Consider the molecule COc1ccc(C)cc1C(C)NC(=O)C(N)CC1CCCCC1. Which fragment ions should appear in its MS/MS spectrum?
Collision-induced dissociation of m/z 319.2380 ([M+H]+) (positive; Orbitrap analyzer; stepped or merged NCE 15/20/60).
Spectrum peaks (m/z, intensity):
strong, above 30% of base peak: 149.0961
medium, 5-30%: 91.0540 117.0696 119.0853 134.0724 171.1494
weak, below 5%: 93.0696 103.0540 126.1276 319.2381
